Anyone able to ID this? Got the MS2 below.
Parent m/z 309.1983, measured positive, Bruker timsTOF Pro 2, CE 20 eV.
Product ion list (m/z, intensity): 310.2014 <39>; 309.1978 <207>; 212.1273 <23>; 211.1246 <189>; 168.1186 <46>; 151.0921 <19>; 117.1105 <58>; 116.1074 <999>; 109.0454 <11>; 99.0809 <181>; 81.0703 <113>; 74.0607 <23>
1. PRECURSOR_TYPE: [M+H]+
2. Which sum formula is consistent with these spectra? C17H25FN2O2
3. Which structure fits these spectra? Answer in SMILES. C(NC(=O)NC1CCOC(C)C1)C(C)(C)c1cccc(F)c1
